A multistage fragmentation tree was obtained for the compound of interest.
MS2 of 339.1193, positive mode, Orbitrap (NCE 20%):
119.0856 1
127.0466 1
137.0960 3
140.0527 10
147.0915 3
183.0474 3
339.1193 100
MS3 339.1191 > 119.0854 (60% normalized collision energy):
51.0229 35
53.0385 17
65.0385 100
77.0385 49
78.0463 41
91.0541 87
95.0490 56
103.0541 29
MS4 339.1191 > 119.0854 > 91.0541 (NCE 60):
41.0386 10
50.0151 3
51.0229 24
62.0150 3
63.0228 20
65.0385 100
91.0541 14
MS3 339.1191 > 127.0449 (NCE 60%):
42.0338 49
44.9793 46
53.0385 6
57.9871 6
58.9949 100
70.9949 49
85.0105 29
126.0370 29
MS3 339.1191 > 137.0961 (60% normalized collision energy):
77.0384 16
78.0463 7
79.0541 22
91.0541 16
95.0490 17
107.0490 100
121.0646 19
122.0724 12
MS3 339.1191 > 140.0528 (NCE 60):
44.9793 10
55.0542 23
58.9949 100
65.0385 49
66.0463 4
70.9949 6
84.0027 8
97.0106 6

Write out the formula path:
C16H23N2O2S2+ -(C7H12N2O2S2)-> C9H11+ -(C2H4)-> C7H7+
C16H23N2O2S2+ -(C10H14NO2S)-> C6H9NS+
C16H23N2O2S2+ -(C9H13NO2S)-> C7H10NS+
So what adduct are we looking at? [M+H]+
Which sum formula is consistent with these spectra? C16H22N2O2S2
Compound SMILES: Cc1nc(C)c(CCNS(=O)(=O)c2cc(C)c(C)cc2C)s1
